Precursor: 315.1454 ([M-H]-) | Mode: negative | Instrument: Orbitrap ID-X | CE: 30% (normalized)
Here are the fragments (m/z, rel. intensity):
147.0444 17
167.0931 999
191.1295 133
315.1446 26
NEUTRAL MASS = 316.1535
FORMULA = C16H20N4O3
SMILES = Cc1ccc(CC(=O)N2CCCC(c3n[nH]c(=O)[nH]3)C2)cc1O
